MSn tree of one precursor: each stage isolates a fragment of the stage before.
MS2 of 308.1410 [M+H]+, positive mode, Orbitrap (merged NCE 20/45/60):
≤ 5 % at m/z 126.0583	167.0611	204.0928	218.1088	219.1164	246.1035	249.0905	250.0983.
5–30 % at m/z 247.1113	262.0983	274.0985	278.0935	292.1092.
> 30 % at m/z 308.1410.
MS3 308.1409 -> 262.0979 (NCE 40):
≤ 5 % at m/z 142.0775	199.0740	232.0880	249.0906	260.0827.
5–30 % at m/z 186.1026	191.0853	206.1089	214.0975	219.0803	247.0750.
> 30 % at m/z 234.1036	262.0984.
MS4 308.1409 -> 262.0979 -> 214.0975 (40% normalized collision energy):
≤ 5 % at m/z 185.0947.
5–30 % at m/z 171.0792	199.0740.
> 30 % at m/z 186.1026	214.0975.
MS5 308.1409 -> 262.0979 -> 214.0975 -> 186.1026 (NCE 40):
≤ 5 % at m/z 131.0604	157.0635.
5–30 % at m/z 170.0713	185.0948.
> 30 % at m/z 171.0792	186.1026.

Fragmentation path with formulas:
C15H19FN3O3+ -(C2H6O)-> C13H13FN3O2+ -(CHFO)-> C12H12N3O+ -(CO)-> C11H12N3+
Which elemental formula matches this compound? C15H18FN3O3
Translate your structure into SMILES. CCc1ncnc(Nc2cc(OC)c(OC)c(OC)c2)c1F
Common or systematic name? 6-Ethyl-5-fluoro-N-(3,4,5-trimethoxyphenyl)pyrimidin-4-amine
